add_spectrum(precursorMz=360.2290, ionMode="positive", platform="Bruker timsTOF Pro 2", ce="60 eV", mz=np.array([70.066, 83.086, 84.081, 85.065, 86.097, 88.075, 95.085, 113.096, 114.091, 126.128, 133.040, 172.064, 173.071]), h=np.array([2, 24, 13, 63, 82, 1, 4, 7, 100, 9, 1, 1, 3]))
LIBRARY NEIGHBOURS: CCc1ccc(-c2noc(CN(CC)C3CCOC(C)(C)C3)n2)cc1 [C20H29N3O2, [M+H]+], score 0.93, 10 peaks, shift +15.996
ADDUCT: [M+H]+
FORMULA: C20H29N3O3
PRECURSOR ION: C20H30N3O3+
FRAGMENTS: 114.091 C6H12NO+, 86.097 C5H12N+, 85.065 C5H9O+, 84.081 C5H10N+, 83.086 C6H11+
GROUPS: tertiary amine, benzene ring
SMILES: CCOc1ccc(-c2noc(CN(CC)C3CCOC(C)(C)C3)n2)cc1
